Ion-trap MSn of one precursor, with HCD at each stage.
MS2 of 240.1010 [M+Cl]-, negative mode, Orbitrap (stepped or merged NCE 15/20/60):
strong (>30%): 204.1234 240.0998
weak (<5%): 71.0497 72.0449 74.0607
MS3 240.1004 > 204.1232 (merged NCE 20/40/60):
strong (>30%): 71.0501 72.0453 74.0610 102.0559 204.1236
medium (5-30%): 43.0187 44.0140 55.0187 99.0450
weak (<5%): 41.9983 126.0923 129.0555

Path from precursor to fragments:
C9H19ClNO4- -(ClH)-> C9H18NO4-
Q: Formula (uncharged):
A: C9H19NO4
Q: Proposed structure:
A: C(O)CCNC(=O)C(O)C(C)(C)CO
